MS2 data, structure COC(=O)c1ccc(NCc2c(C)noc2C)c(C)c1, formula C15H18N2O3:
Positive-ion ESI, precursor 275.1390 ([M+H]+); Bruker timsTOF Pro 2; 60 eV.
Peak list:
| m/z | rel. int. | ion |
|---|---|---|
| 77.0394 | 50 | C6H5+ |
| 79.0546 | 43 |  |
| 89.0391 | 47 | C7H5+ |
| 91.0546 | 54 | C7H7+ |
| 106.0655 | 100 | C7H8N+ |
| 117.0581 | 47 | C8H7N+ |
| 130.0655 | 38 | C9H8N+ |
| 134.0608 | 48 | C8H8NO+ |
| 154.0656 | 32 |  |
| 156.0821 | 66 |  |
| 157.0886 | 36 |  |
CCS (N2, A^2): 171.5
